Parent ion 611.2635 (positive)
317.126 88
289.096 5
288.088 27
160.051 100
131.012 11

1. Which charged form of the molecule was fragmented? [2M+Na]+
2. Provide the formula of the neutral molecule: C18H18N2O2
3. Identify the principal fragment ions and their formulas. 317.126 C18H18N2NaO2+, 289.096 C16H14N2NaO2+
4. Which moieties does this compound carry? benzene ring; pyrimidine
5. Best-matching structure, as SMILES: CCOc1ccccc1OCc1nc(C)c2ccccc2n1
6. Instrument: Bruker timsTOF Pro 2
7. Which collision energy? 60 eV
8. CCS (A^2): 229.6
